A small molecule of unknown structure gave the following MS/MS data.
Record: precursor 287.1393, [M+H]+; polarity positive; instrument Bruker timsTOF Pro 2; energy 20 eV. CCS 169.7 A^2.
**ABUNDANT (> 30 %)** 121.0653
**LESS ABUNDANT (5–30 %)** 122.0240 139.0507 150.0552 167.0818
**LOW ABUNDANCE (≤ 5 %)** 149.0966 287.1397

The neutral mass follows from [M+H]+ as 287.1393 - 1.0073 = 286.1320 Da.
The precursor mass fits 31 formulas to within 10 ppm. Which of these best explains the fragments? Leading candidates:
C7H20FN6O3P +0.6 ppm, 91%
C16H18N2O3 +1.0 ppm, 100%
C13H19FN2O4 -3.0 ppm, 100%
C10H19N6O2P +4.6 ppm, 100%
C9H15FN8O2 +6.4 ppm, 100%
Result: C16H18N2O3 (+1.0 ppm, RDBE 9). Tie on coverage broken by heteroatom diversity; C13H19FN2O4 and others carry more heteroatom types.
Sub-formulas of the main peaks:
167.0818 C8H11N2O2+, loss of C8H8O
150.0552 C8H8NO2+, loss of C8H11NO
139.0507 C6H7N2O2+, loss of C10H12O
122.0240 C6H4NO2+, loss of C10H15NO
121.0653 C8H9O+, loss of C8H10N2O2
Cleaved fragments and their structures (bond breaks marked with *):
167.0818 *NC(=O)c1cccnc1OCC
150.0552 *C(=O)c1cccnc1OCC
139.0507 *NC(=O)c1cccnc1O*
122.0240 *Oc1ncccc1C(*)=O
Spectrum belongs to 2-ethoxy-N-(4,5,6,7-tetrahydro-1-benzofuran-4-yl)pyridine-3-carboxamide (C16H18N2O3); structure given as CCOc1ncccc1C(=O)NC1CCCc2occc21.
